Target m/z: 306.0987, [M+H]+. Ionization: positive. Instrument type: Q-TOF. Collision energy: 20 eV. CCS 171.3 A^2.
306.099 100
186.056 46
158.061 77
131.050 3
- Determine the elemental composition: C16H11N5O2
- Which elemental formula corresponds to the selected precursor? C16H12N5O2+
- Inferred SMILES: Cn1c(-c2nc(-c3cnccn3)no2)cc2ccccc2c1=O
